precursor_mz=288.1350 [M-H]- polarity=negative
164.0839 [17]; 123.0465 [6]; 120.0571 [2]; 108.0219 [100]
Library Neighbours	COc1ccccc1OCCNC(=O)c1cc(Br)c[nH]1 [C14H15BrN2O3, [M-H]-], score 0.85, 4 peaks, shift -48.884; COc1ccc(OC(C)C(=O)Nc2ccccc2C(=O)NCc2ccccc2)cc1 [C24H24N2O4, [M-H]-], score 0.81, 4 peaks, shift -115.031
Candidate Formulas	C15H19N3O3 (-1.3 ppm), C12H20FN3O4 (-5.2 ppm), C11H23N5S2 (+9.6 ppm); 20 CHNOPSFCl formulas within 10 ppm
Formula	C15H19N3O3
Fragments	164.0839 C8H10N3O-; 123.0465 C7H7O2-; 108.0219 C4H2N3O-
Groups	amide, methoxy, benzene ring, pyrazole
Smiles	C(NC(=O)c1cc(C)n[nH]1)C(C)Oc1ccc(OC)cc1
Name	N-[2-(4-methoxyphenoxy)propyl]-3-methyl-1H-pyrazole-5-carboxamide
Instrument	Bruker timsTOF Pro 2
Collision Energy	20/40/60 eV combined
